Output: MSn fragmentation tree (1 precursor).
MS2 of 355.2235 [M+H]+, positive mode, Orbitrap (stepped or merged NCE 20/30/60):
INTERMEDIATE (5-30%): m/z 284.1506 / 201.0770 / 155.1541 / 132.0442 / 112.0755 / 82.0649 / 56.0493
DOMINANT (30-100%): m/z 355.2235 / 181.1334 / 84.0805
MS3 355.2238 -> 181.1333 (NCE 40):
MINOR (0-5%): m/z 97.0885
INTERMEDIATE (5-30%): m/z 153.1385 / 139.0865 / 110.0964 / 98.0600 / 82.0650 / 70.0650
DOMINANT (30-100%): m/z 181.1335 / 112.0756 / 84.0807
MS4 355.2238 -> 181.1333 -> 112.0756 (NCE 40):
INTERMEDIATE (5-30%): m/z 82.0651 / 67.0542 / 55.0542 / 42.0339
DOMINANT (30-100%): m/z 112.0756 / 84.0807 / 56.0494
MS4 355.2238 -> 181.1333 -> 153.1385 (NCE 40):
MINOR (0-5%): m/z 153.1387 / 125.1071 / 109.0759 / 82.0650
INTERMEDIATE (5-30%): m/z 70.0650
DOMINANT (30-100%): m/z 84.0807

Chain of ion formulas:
C19H27N6O+ -(C9H10N4)-> C10H17N2O+ -(C4H7N)-> C6H10NO+
C19H27N6O+ -(C9H10N4)-> C10H17N2O+ -(CO)-> C9H17N2+
{"formula": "C19H26N6O", "smiles": "O=C(Nc1cccc(Cn2cncn2)c1)N1CCCC(N2CCCC2)C1"}
